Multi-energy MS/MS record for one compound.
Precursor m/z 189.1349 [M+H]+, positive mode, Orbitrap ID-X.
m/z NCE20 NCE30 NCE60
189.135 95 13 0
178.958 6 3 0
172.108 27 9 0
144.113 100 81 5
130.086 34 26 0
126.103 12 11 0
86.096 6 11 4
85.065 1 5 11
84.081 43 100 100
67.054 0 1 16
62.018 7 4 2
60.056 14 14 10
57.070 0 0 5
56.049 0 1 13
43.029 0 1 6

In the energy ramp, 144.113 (C6H14N3O+) starts as the base peak and 84.081 (C5H10N+) ends as it.
Q: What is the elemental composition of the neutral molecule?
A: C7H16N4O2
Q: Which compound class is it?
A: Amino acids, peptides, and analogues
Q: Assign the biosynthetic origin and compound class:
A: Amino acids and Peptides / Small peptides / Aminoacids
Q: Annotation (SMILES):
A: N(CCCCC(N)C(=O)O)=C(N)N
Q: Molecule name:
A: L-Homoarginine
Q: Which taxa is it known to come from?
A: Lathyrus tingitanus, Lathyrus sativus and others
